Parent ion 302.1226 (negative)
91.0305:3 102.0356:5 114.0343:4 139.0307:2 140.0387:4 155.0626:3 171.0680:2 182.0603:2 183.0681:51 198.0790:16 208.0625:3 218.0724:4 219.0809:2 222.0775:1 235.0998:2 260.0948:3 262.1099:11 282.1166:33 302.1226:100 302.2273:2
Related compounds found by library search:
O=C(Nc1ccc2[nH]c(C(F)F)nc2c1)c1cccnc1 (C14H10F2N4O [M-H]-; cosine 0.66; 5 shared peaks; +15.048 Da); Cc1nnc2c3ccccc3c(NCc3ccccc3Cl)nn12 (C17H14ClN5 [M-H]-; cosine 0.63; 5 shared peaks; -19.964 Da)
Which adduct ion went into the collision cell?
[M-H]-
Formulas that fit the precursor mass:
C10H21N7S2 (-0.4 ppm), C15H15F2N5 (+1.1 ppm), C8H23FN5O2PS (+1.5 ppm), C12H16F3N5O (-2.7 ppm), C9H18ClN9O (-7.9 ppm); 32 CHNOPSFCl formulas within 10 ppm
Neutral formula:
C15H15F2N5
Can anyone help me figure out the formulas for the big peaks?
282.1166 C15H13FN5-, 198.0790 C10H8N5-, 183.0681 C10H7N4-
Neutral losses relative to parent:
FH (hydrogen fluoride) to 282.1166
Translate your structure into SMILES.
Cc1nnc2c3ccccc3c(NC3CCC(F)(F)C3)nn12
MS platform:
Bruker timsTOF Pro 2
Collision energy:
20/40/60 eV combined
CCS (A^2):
168.1
